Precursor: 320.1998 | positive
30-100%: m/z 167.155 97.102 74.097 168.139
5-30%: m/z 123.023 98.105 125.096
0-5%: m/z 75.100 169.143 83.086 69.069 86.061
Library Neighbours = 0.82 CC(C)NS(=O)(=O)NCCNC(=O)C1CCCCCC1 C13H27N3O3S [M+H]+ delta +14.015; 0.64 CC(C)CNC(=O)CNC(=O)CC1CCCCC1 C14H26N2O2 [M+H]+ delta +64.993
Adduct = [M+H]+
Formula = C14H29N3O3S
Fragments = 168.139 C10H18NO+, 167.155 C10H19N2+, 125.096 C8H13O+, 97.102 C7H13+, 74.097 C4H12N+
Smiles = C1CCCCC1CC(=O)NCCNS(=O)(=O)N(CC)CC
Name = 2-cyclohexyl-N-{2-[(diethylsulfamoyl)amino]ethyl}acetamide
Instrument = Bruker timsTOF Pro 2
Collision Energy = 40 eV
Ccs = 174.4
